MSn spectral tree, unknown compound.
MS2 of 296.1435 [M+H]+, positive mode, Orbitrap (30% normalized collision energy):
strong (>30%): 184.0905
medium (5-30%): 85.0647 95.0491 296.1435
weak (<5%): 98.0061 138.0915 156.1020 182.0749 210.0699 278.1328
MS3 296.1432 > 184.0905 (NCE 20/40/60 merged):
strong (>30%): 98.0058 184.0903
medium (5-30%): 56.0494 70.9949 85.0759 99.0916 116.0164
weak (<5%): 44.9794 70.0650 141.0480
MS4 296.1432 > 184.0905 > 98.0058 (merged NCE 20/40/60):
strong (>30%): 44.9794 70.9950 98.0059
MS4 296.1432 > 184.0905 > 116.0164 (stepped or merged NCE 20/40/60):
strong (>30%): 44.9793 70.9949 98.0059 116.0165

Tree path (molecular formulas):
C14H22N3O2S+ -(C6H8O2)-> C8H14N3S+ -(C4H10N2)-> C4H4NS+
FORMULA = C14H21N3O2S
SMILES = O=C(N1CCN(Cc2cscn2)CC1)C1(O)CCCC1
